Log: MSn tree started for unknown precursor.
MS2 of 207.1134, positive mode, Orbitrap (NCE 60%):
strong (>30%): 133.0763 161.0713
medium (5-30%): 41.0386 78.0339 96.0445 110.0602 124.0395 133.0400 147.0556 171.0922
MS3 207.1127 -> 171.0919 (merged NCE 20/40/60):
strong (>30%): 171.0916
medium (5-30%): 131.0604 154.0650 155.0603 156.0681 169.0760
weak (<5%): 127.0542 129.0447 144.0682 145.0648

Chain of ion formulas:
C11H15N2O2+ -(H4O2)-> C11H11N2+
Which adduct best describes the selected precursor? [M+H]+. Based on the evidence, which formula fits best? C11H14N2O2. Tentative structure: O=C(O)c1cccnc1N1CCCCC1. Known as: 2-Piperidinonicotinic acid.
